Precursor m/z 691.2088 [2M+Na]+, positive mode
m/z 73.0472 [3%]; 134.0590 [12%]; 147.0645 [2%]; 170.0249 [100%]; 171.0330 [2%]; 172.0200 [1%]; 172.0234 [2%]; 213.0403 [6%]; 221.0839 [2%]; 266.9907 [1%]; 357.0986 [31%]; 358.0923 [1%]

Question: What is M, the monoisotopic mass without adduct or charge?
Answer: 334.1100
Question: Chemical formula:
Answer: C15H18N4O3S
Question: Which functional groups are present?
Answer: amide, sulfone, benzene ring, pyrrolidine
Question: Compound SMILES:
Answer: CS(=O)(=O)C1CCN(C(=O)Cn2cc(-c3ccccc3)nn2)C1
Question: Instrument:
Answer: Bruker timsTOF Pro 2
Question: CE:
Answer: 60 eV
Question: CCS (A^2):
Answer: 241.5
